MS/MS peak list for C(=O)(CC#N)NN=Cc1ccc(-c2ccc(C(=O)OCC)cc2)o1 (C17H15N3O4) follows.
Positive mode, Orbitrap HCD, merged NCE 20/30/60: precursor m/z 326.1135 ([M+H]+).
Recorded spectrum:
mz | I
---: | ---:
326.113 | 100
159.044 | 71
242.081 | 26
187.075 | 19
298.083 | 15
214.050 | 15
280.072 | 13
215.058 | 11
